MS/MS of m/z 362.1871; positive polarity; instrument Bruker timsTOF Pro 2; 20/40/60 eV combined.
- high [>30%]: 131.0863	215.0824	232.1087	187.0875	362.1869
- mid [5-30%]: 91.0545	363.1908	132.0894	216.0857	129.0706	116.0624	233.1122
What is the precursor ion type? [M+H]+
Which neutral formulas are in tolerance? C14H25ClFN7O (+1.4 ppm), C22H23N3O2 (+2.2 ppm), C9H25F2N9O2S (-6.0 ppm); 57 CHNOPSFCl formulas within 10 ppm
Write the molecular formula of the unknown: C22H23N3O2
Top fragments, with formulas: 232.1087 C12H14N3O2+; 215.0824 C12H11N2O2+; 131.0863 C10H11+
Class-specific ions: 91.0545 = benzyl/tropylium
Which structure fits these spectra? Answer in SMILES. O=C(CCCc1nc2ccccc2c(=O)[nH]1)NC1CCCc2ccccc21
